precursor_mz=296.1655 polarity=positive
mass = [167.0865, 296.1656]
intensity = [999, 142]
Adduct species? [M+H]+
Monoisotopic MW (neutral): 295.1572
Formulas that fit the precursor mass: C10H23FN5O2P (+3.0 ppm), C19H21NO2 (+3.4 ppm), C14H21F4NO (+7.8 ppm), C12H18FN7O (+8.6 ppm); 17 CHNOPSFCl formulas within 10 ppm
Give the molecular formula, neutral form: C19H21NO2
Write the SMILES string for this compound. O=C(O)C1CCCN(Cc2ccc(-c3ccccc3)cc2)C1
So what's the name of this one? 1-({[1,1'-biphenyl]-4-yl}methyl)piperidine-3-carboxylic acid
Which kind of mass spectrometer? Bruker timsTOF Pro 2
Collision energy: 20 eV
CCS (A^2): 178.6
